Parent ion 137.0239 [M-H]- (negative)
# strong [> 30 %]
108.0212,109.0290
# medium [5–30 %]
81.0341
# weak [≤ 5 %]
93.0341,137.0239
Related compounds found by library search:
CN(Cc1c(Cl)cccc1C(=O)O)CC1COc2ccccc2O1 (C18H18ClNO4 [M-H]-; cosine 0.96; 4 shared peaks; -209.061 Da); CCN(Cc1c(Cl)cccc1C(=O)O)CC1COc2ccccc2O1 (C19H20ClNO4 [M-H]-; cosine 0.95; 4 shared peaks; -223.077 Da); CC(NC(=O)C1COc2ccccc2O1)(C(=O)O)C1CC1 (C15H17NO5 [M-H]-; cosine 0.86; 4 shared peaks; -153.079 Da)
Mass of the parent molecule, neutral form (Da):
138.0317
Formula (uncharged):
C7H6O3
Precursor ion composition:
C7H5O3-
Fragment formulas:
109.0290 C6H5O2-; 108.0212 C6H4O2-; 81.0341 C5H5O-
Which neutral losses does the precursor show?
CO (carbon monoxide) to 109.0290
Identify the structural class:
Organic oxygen compounds > Organooxygen compounds > Carbonyl compounds
Identify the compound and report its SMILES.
Oc1ccc(O)cc1C=O
Identity:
2,5-Dihydroxybenzaldehyde
MS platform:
Orbitrap ID-X
Which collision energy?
30% (normalized)
